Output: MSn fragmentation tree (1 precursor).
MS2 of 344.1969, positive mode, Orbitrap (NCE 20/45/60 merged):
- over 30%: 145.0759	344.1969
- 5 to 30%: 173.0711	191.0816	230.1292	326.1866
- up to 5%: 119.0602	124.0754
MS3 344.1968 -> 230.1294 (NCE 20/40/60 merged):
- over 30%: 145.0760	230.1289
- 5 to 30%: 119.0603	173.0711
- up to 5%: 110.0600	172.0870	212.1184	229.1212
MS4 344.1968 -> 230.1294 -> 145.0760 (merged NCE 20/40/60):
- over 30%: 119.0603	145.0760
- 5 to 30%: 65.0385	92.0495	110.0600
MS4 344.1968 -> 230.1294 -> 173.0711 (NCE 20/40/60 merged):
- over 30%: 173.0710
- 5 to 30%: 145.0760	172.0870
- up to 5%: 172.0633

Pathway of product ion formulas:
C19H26N3O3+ -(C6H10O2)-> C13H16N3O+ -(C4H7NO)-> C9H9N2+
C19H26N3O3+ -(C6H10O2)-> C13H16N3O+ -(C3H7N)-> C10H9N2O+
Precursor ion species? [M+H]+
What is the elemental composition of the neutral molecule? C19H25N3O3
Putative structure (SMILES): Cc1cccn2cc(CC(=O)N3CC(C)OC4(CCOCC4)C3)nc12
